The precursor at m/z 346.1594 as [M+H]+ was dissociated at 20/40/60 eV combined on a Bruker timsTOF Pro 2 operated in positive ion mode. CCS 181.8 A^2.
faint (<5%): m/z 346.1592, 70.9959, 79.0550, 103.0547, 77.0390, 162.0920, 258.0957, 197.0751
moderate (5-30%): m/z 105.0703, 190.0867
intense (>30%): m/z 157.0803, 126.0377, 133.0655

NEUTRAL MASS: 345.1511
PRECURSOR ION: C18H24N3O2S+
FRAGMENTS: 157.0803 C7H13N2S+; 133.0655 C9H9O+; 126.0377 C6H8NS+
DIAGNOSTIC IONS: 77.0390 = phenyl
FORMULA: C18H23N3O2S
RDBE: 9
GROUPS: amide; benzene ring; thiazole
SMILES: CCc1nc(CN(C)C(=O)CNC(=O)c2cc(C)cc(C)c2)cs1
